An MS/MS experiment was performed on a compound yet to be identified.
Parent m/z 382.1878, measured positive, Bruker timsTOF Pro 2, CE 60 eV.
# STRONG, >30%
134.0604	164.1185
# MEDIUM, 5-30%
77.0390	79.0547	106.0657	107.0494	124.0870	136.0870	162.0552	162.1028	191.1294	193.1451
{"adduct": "[M+H]+", "formula": "C20H23N5O3", "name": "4-{2-[3-(5-cyclopropyl-1H-1,2,4-triazol-3-yl)piperidin-1-yl]-2-oxoethyl}-3,4-dihydro-2H-1,4-benzoxazin-3-one", "smiles": "O=C(CN1C(=O)COc2ccccc21)N1CCCC(c2n[nH]c(C3CC3)n2)C1"}
